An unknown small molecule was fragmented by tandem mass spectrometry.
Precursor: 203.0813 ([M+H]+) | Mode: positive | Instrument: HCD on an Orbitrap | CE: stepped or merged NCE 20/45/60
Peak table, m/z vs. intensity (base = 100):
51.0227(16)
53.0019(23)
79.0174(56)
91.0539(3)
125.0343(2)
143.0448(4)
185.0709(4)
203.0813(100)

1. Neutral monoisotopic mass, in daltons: 202.0742
2. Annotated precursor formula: C11H11N2O2+
3. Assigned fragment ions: 185.0709 C11H9N2O+
4. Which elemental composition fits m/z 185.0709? C11H9N2O+
5. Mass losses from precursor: H2O (water) to 185.0709
6. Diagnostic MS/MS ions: 91.0539 = benzyl/tropylium
7. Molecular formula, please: C11H10N2O2
8. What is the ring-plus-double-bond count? 8
9. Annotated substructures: carboxylic acid, benzene ring, pyrazole
10. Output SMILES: O=C(O)c1cc(Cc2ccccc2)[nH]n1
